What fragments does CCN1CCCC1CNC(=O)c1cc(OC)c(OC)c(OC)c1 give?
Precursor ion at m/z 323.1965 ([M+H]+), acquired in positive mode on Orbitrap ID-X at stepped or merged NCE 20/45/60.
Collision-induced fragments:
Mz=58.0649; i=4 | Mz=79.0539; i=3 | Mz=84.0805; i=7 | Mz=109.0645; i=2 | Mz=112.1117; i=35 | Mz=122.0359; i=2 | Mz=124.0515; i=4 | Mz=139.0751; i=7 | Mz=152.0465; i=10 | Mz=167.0701; i=7 | Mz=185.0805; i=2 | Mz=195.0650; i=75 | Mz=323.1965; i=100
